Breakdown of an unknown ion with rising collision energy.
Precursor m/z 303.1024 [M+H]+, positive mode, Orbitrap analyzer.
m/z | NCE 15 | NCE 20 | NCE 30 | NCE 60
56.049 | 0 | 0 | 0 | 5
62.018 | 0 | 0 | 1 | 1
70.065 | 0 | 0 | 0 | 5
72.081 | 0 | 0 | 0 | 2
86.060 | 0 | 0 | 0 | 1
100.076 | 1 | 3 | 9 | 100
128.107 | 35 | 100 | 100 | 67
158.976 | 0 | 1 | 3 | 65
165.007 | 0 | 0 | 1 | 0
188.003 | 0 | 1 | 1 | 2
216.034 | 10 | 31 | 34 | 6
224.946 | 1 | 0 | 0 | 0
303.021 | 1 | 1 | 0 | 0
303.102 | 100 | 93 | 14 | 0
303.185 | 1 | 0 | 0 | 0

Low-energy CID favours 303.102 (C14H21Cl2N2O+), whereas high-energy CID favours 100.076 (C5H10NO+).
1. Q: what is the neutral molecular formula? C14H20Cl2N2O
2. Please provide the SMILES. Clc1cccc(Cl)c1CNCCCN1CCOCC1
